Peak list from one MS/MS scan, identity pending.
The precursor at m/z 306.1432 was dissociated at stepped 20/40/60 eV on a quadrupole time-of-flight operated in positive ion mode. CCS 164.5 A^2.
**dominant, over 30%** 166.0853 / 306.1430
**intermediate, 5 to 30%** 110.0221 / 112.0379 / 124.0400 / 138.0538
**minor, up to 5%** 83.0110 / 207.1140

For [M+H]+ the neutral molecule weighs 306.1432 - 1.0073 = 305.1359.
Taking C13H18F3N3O2 from the 24 candidates at 10 ppm (+2.7 ppm error, RDBE 5).
Observed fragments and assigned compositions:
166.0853 C9H12NO2+, loss of C4H7F3N2
138.0538 C7H8NO2+, loss of C6H11F3N2
124.0400 C6H6NO2+, loss of C7H13F3N2
112.0379 C3H5F3N+, loss of C10H14N2O2
110.0221 C3H3F3N+, loss of C10H16N2O2
Q: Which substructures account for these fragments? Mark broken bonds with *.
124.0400 *C(=O)c1nc(C)oc1C
The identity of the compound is Cc1nc(C(=O)NC2CCCN(CC(F)(F)F)C2)c(C)o1, formula C13H18F3N3O2.
